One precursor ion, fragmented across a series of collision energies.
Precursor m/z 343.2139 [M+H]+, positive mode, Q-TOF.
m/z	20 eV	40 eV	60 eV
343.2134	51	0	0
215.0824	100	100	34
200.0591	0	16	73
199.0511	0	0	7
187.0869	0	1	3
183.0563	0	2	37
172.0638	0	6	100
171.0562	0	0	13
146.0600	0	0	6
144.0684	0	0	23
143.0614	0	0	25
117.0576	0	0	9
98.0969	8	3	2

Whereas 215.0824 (C12H11N2O2+) is the most intense fragment under gentle conditions, 172.0638 (C10H8N2O+) prevails under harsh ones.
{"fragments": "215.0824 C12H11N2O2+; 200.0591 C11H8N2O2+; 183.0563 C11H7N2O+; 172.0638 C10H8N2O+; 171.0562 C10H7N2O+; 144.0684 C9H8N2+; 143.0614 C9H7N2+", "formula": "C19H26N4O2", "smiles": "COc1ccccc1-n1ncc(C(=O)N(C)C2CCN(C)CC2)c1C"}
